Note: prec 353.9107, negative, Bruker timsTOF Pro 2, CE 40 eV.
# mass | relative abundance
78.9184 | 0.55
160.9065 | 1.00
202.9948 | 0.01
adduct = [M-H]-
neutral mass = 354.9184
formula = C9H10BrNO5S2
fragments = 160.9065 C4H2BrS-, 78.9184 Br-
diagnostic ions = 78.9184 = bromide
smiles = O=C(O)C1COCCN1S(=O)(=O)c1sccc1Br
